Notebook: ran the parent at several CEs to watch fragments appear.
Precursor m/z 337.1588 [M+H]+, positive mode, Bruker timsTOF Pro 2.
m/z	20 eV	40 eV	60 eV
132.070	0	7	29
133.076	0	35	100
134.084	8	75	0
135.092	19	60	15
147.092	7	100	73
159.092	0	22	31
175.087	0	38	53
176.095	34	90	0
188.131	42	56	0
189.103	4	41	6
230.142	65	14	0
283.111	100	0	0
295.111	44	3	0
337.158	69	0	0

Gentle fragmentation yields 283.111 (C13H19N2O3S+) as the main ion, while stronger fragmentation makes 133.076 (C8H9N2+) the main ion.
1. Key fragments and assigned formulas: 295.111 C14H19N2O3S+; 283.111 C13H19N2O3S+; 230.142 C14H18N2O+; 189.103 C11H13N2O+; 188.131 C12H16N2+; 176.095 C10H12N2O+; 175.087 C10H11N2O+; 159.092 C10H11N2+
2. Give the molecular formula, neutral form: C17H24N2O3S
3. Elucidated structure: CCCS(=O)(=O)CC(=O)N1CCN(CC2CC2)c2ccccc21
4. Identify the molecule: 1-[4-(cyclopropylmethyl)-1,2,3,4-tetrahydroquinoxalin-1-yl]-2-(propane-1-sulfonyl)ethan-1-one
